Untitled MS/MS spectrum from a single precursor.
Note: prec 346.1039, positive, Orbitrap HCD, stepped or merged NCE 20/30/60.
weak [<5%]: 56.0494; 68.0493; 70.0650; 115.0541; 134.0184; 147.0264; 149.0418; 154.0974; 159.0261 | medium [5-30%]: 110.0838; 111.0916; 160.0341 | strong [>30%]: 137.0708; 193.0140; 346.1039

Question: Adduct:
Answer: [M+H]+
Question: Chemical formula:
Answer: C17H19N3OS2
Question: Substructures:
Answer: amide, thiophene, pyrazole
Question: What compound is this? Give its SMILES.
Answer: Cc1nn(C)c(C)c1C(=O)NCCc1ccc(-c2cccs2)s1
